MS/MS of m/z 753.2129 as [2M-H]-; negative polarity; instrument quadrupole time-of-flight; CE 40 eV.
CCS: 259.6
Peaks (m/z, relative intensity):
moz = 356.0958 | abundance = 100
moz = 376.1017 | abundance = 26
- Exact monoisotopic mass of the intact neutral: 377.1097
- Based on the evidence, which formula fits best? C19H20FNO4S
